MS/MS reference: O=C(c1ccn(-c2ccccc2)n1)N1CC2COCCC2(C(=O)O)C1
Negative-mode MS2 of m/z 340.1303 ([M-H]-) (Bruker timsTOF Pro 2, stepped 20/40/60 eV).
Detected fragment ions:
mz,intensity
92.0497,21
143.0614,56
186.0675,4
296.1390,20
340.1299,100
Collision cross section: 195.6
